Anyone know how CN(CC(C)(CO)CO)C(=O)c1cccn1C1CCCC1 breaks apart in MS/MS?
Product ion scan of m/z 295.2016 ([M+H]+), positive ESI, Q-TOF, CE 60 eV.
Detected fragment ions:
Product m/z  Abund  assignment
66.034  13  C4H4N+
69.070  7  C5H9+
94.029  100  C5H4NO+
